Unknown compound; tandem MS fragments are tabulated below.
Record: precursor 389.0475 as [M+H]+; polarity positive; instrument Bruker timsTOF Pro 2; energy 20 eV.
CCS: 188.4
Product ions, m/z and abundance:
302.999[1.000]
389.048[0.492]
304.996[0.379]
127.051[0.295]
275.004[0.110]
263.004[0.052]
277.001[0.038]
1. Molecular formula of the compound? C17H13ClN4O3S
2. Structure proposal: O=C(COc1ncnc2scc(-c3ccc(Cl)cc3)c12)N1CCNC1=O
